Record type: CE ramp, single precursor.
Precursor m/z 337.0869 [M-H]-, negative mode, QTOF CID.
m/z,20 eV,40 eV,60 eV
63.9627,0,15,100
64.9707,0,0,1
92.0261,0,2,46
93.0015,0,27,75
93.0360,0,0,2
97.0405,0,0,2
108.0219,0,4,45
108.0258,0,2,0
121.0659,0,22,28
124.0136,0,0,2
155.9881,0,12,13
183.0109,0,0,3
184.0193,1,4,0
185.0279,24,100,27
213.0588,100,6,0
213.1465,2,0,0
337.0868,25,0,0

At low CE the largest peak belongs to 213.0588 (C10H13O3S-); by high CE, 63.9627 (O2S-) is largest.
Fragment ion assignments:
213.0588 C10H13O3S-, 185.0279 C8H9O3S-, 155.9881 C6H4O3S-, 121.0659 C8H9O-, 93.0015 C2H5O2S-, 92.0261 C6H4O-, 63.9627 O2S-
Proposed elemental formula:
C15H18N2O5S
SMILES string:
CCOc1ccc(S(=O)(=O)C(C)C(=O)Nc2cc(C)no2)cc1
